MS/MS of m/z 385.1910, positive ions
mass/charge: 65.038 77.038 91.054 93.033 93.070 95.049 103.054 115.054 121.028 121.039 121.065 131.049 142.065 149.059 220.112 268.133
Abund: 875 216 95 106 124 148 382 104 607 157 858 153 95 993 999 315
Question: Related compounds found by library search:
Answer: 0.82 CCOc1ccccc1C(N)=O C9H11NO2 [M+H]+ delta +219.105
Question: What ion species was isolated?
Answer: [M+H]+
Question: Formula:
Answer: C25H24N2O2
Question: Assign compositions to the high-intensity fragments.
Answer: 220.112 C16H14N+, 149.059 C9H9O2+, 65.038 C5H5+
Question: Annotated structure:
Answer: CCOc1ccccc1C(=O)NCC(c1ccccc1)c1c[nH]c2ccccc12
Question: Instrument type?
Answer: Orbitrap ID-X, MSn scans merged into one pseudo-MS2
Question: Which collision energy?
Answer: stepped or merged NCE 20/30/40/60
